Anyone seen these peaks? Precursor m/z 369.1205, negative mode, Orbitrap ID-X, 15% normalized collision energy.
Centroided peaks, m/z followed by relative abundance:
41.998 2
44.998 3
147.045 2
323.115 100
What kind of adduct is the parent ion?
[M+HCOO]-
Monoisotopic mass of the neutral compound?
324.1222
Candidate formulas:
C17H16N4O3 (+0.2 ppm), C13H21FO8 (+0.8 ppm), C16H20O7 (+4.3 ppm); 27 CHNOPSFCl formulas within 5 ppm
Formula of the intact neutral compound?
C17H16N4O3
Note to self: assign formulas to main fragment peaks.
323.115 C17H15N4O3-
Identify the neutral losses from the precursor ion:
CH2O2 (formic acid from the adduct) to 323.115
Key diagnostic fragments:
41.998 = cyanate
Propose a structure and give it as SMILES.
COc1cccc2cc(C(=O)NC3CN(c4cnccn4)C3)oc12
